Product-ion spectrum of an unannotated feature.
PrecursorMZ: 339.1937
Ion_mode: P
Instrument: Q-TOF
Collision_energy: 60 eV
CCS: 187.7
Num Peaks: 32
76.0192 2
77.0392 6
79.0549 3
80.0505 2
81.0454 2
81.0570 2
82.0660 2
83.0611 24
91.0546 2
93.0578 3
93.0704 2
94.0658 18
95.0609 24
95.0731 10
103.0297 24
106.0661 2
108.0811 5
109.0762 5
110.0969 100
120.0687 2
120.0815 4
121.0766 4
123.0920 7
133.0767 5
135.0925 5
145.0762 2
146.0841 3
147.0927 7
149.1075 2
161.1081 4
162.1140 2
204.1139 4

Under [M+H]+, neutral M equals 339.1937 - 1.0073 = 338.1864 Da.
formula_candidates=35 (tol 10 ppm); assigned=C18H22N6O; error=+2.7 ppm; rdbe=11
Here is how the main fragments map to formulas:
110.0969 C7H12N+, loss of C11H11N5O
103.0297 C6H3N2+, loss of C12H20N4O
95.0609 C5H7N2+, loss of C13H16N4O
94.0658 C6H8N+, loss of C12H15N5O
83.0611 C4H7N2+, loss of C14H16N4O
The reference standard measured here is 5-cyano-N-{[(2R,3S)-1-methyl-2-(1-methyl-1H-imidazol-5-yl)piperidin-3-yl]methyl}pyridine-2-carboxamide, C18H22N6O, CN1CCCC(CNC(=O)c2ccc(C#N)cn2)C1c1cncn1C.
